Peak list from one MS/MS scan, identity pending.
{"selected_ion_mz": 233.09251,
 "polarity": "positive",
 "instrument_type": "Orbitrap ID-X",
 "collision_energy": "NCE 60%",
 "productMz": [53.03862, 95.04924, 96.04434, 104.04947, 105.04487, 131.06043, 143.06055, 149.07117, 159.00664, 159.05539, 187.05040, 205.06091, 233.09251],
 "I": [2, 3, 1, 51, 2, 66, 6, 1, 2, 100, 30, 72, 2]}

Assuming [M+H]+, what neutral mass results? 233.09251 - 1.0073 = 232.0852 Da.
Searched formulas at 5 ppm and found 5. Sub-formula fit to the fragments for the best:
C12H12N2O3 +1.9 ppm, 99%
C10H14F2N2S +2.8 ppm, 38%
C9H13FN2O4 -3.0 ppm, 2%
m/z 159.05539 is explained by C12H12N2O3 as C9H7N2O+; no subformula of C10H14F2N2S matches it.
Top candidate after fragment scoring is C12H12N2O3 at +1.9 ppm with RDBE 8.
With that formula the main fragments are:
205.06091 C10H9N2O3+, loss of ethylene (C2H4)
187.05040 C10H7N2O2+, loss of C2H6O
159.05539 C9H7N2O+, loss of C3H6O2 (methyl acetate or propionic acid)
143.06055 C9H7N2+, loss of C3H6O3
131.06043 C8H7N2+, loss of C4H6O3
Bond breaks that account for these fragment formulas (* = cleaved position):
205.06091 *n1cc(C(=O)O)c(=O)c2ccc(C)nc21
187.05040 *C(=O)c1cn(*)c2nc(C)ccc2c1=O
159.05539 *c1cn(*)c2nc(C)ccc2c1=O
Which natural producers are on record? Phaseolus vulgaris
Hit: nalidixic acid, C12H12N2O3, CCn1cc(C(=O)O)c(=O)c2ccc(C)nc21
